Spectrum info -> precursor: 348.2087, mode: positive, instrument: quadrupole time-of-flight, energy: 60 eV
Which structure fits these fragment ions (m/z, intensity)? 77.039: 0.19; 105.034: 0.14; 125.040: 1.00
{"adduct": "[M+H]+", "formula": "C19H26FN3O2", "smiles": "CCOc1ccc(CN2CCCC(c3nnc(CC)o3)C2C)cc1F"}
